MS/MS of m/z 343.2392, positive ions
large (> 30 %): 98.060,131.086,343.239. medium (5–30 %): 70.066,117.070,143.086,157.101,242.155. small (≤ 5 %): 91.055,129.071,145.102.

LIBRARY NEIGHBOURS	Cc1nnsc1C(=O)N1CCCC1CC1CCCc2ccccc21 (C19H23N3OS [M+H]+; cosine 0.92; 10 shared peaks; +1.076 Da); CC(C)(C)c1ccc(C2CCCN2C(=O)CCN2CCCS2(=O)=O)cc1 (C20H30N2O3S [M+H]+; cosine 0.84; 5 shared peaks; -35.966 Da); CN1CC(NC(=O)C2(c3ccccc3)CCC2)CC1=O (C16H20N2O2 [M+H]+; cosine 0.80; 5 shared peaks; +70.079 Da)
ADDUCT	[M+H]+
FORMULA	C21H30N2O2
PRECURSOR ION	C21H31N2O2+
SMILES	CC1(CNC(=O)N2CCCC2CC2CCCc3ccccc32)COC1
INSTRUMENT	Bruker timsTOF Pro 2
COLLISION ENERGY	40 eV
CCS	180.2
